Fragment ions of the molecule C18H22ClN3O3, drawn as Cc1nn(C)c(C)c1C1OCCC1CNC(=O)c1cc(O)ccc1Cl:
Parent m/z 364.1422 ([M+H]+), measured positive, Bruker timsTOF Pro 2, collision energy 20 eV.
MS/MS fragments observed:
# Large [30-100%]
254.0582 [C12H13ClNO3+], 83.0497 [C5H7O+], 193.1339 [C11H17N2O+]
# Medium [5-30%]
181.1341 [C10H17N2O+], 111.0919 [C6H11N2+], 184.0164 [C8H7ClNO2+], 154.9897 [C7H4ClO2+], 364.1433 [C18H23ClN3O3+]
Collision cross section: 181.4
